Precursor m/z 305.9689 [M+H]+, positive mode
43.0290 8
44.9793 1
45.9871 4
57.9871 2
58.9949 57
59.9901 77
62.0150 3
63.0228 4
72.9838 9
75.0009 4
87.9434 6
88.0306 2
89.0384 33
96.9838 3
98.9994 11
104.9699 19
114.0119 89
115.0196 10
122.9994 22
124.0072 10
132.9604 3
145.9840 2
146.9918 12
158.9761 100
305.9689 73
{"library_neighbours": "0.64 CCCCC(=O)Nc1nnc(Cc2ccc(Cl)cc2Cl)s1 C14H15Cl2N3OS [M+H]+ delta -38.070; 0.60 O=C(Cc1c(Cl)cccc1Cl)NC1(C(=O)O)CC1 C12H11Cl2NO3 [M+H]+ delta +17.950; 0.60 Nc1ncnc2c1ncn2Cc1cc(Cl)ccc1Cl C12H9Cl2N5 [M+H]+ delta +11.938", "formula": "C10H9Cl2N3S2", "precursor_ion": "C10H10Cl2N3S2+", "fragments": "158.9761 C7H5Cl2+; 146.9918 C3H5N3S2+; 124.0072 C7H5Cl+; 122.9994 C7H4Cl+; 115.0196 C3H5N3S+; 114.0119 C3H4N3S+; 89.0384 C7H5+; 58.9949 C2H3S+", "groups": "thioether, benzene ring, aryl chloride", "smiles": "Nc1nnc(CSCc2ccc(Cl)cc2Cl)s1", "instrument": "Orbitrap ID-X, MSn scans merged into one pseudo-MS2", "collision_energy": "stepped or merged NCE 20/30/40/60"}
